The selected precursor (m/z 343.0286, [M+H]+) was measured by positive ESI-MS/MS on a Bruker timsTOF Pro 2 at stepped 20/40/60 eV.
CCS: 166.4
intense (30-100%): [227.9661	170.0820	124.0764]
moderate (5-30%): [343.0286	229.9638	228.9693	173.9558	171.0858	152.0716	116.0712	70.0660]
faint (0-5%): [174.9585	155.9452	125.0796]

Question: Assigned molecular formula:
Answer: C13H15BrN2O4
Question: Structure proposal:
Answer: O=C(O)C1CCCN1C(=O)CCn1cc(Br)ccc1=O
